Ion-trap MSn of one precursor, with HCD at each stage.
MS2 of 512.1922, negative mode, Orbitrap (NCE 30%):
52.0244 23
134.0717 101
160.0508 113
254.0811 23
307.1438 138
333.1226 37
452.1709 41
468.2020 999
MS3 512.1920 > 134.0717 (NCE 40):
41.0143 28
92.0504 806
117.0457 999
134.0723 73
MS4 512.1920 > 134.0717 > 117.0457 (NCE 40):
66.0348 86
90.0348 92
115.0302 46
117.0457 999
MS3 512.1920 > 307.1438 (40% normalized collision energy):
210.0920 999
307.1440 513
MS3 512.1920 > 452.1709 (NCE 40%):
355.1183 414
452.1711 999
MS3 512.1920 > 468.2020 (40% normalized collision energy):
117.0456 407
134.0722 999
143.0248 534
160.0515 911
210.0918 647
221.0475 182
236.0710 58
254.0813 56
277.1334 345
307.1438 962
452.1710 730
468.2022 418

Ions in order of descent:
C28H26N5O5- -(C21H18N2O5)-> C7H8N3- -(H3N)-> C7H5N2-
C28H26N5O5- -(C9H7N3O3)-> C19H19N2O2-
C28H26N5O5- -(C2H4O2)-> C26H22N5O3-
C28H26N5O5- -(CO2)-> C27H26N5O3-
Question: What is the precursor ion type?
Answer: [M-H]-
Question: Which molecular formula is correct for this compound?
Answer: C28H27N5O5
Question: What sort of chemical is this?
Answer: Benzenoids > Benzene and substituted derivatives > Anilides
Question: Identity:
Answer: Avoralstat
Question: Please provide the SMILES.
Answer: C=Cc1cc(C(=O)Nc2ccc(C(=N)N)cc2)c(-c2ccc(C(=O)NCC3CC3)nc2C(=O)O)cc1OC
